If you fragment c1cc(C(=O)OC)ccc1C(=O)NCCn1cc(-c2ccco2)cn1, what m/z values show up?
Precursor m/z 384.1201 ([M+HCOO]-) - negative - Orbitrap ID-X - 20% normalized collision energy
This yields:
338.1146 (100), 133.0401 (63), 44.9976 (21)
